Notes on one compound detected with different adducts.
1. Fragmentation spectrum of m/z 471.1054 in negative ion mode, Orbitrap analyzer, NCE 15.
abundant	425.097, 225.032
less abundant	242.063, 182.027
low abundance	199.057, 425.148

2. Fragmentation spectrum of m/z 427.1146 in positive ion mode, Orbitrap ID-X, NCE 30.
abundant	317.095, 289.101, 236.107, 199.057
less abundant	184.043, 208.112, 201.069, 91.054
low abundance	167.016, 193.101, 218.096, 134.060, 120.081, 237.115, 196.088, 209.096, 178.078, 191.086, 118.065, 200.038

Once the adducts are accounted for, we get 426.1072 from 471.1054 as [M+HCOO]-, 426.1073 from 427.1146 as [M+H]+.
1. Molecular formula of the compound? C22H22N2O3S2
2. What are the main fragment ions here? from the [M+H]+ precursor, 317.095 C16H17N2O3S+; 289.101 C15H17N2O2S+; 236.107 C16H14NO+; 208.112 C15H14N+; 184.043 C8H10NO2S+
3. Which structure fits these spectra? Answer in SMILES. NS(=O)(=O)c1ccc(CCNC(=O)C(Sc2ccccc2)c2ccccc2)cc1
